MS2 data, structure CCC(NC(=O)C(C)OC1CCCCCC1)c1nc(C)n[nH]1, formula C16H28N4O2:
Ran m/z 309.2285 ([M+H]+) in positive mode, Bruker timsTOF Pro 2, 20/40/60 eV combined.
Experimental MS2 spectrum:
83.061 ... 2.0; 96.056 ... 12.1 (C4H6N3+); 97.101 ... 2.7 (C7H13+); 124.087 ... 100.0 (C6H10N3+); 141.114 ... 10.3 (C6H13N4+); 151.098 ... 2.6 (C7H11N4+); 213.135 ... 56.6 (C9H17N4O2+); 309.229 ... 5.9 (C16H29N4O2+)
Collision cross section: 182.6
